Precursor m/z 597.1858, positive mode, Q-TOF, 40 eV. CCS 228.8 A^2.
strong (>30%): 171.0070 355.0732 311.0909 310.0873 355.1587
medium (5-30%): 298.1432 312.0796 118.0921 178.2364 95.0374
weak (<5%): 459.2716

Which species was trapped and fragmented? [2M+Na]+
Top-ranked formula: C16H17NO2S
What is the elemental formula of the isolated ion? C32H34N2NaO4S2+
What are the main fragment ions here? 310.0873 C16H17NNaO2S+
Rings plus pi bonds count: 9
Identify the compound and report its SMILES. COc1cccc(NC(=O)CSc2ccc(C)cc2)c1
